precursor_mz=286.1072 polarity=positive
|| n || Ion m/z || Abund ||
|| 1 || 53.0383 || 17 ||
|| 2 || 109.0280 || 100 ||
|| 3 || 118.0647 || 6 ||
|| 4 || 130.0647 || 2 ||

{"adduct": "[M+H]+", "candidate_formulas": "C16H15NO4 (-0.6 ppm), C7H17FN5O4P (-1.0 ppm), C11H15F4NO3 (+3.9 ppm); 18 CHNOPSFCl formulas within 5 ppm", "formula": "C16H15NO4", "fragments": "118.0647 C8H8N+, 109.0280 C6H5O2+, 53.0383 C4H5+", "groups": "carboxylic acid; amide; benzene ring; furan", "name": "2-[1-(5-methylfuran-2-carbonyl)-2,3-dihydro-1H-indol-3-yl]acetic acid", "smiles": "Cc1ccc(C(=O)N2CC(CC(=O)O)c3ccccc32)o1", "instrument": "Orbitrap ID-X", "collision_energy": "60% (normalized)"}
